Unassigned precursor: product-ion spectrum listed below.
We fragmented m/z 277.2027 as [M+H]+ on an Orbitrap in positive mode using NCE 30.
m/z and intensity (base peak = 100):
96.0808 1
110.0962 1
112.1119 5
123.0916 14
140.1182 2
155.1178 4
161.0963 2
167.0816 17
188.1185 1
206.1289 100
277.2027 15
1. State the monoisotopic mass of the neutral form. 276.1950
2. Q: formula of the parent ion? C15H25N4O+
3. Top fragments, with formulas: 206.1289 C11H16N3O+, 123.0916 C7H11N2+, 112.1119 C7H14N+
4. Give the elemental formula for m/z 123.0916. C7H11N2+
5. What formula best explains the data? C15H24N4O
6. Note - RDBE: 6
7. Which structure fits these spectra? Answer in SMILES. CC(CNC(=O)c1ncc2n1CCCC2)N1CCCC1
